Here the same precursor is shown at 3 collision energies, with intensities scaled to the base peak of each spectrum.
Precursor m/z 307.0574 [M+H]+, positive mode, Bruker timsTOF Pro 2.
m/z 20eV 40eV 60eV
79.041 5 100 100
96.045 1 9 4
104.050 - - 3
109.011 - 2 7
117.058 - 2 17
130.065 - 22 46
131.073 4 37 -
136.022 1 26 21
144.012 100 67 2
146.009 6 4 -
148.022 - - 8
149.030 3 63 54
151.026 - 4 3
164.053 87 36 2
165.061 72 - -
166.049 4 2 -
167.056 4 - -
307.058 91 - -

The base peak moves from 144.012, C5H6NO2S+, at the lowest energy to 79.041, C5H5N+, at the highest.
Q: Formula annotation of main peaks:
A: 165.061 C9H11NS+; 164.053 C9H10NS+; 149.030 C8H7NS+; 144.012 C5H6NO2S+; 136.022 C7H6NS+; 131.073 C9H9N+; 130.065 C9H8N+; 79.041 C5H5N+
Q: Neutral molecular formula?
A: C14H14N2O2S2
Q: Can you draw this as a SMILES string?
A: CC1CN(S(=O)(=O)c2cccnc2)c2ccccc2S1
